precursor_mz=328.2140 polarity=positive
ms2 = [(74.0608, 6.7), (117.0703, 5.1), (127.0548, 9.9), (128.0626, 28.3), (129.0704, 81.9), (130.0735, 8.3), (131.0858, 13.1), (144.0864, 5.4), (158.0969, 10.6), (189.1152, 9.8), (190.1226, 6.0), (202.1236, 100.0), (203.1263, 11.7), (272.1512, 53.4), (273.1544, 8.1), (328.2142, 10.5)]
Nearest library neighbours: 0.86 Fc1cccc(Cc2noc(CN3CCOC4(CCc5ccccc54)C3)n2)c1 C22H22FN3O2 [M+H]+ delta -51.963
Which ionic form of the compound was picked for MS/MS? [M+H]+
Which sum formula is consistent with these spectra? C18H25N5O
Precursor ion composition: C18H26N5O+
Which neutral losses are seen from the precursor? C4H8 (butene) to 272.1512
Molecular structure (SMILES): CC(C)(C)n1nnnc1CN1CCOC2(CCc3ccccc32)C1
Instrument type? Bruker timsTOF Pro 2
Energy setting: 20/40/60 eV combined
CCS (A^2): 184.1
